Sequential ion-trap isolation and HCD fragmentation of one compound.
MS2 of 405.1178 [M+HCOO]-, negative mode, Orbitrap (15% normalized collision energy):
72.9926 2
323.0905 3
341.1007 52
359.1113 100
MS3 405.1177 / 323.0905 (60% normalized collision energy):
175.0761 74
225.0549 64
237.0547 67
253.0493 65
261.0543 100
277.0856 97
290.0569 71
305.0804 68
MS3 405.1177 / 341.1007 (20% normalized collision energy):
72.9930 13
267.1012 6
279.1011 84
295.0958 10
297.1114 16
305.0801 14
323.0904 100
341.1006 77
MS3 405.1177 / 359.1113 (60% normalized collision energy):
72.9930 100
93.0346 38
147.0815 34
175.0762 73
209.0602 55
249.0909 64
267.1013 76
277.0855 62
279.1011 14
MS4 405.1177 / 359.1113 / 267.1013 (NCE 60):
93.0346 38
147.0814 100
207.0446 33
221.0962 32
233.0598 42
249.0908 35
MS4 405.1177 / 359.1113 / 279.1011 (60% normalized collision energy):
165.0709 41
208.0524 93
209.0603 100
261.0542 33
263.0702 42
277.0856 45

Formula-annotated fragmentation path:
C20H21O9-, minus CH6O4 gives C19H15O5-
C20H21O9-, minus CH4O3 gives C19H17O6-
C20H21O9-, minus CH2O2 gives C19H19O7-, minus C2H4O4 gives C17H15O3-
C20H21O9-, minus CH2O2 gives C19H19O7-, minus CH4O4 gives C18H15O3-
Neutral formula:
C19H20O7
Structural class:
Benzenoids / Tetralins
Putative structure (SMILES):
CC1CC(=O)C2C(O)(C1)CC(O)C13OC21C(=O)c1cccc(O)c1C3O
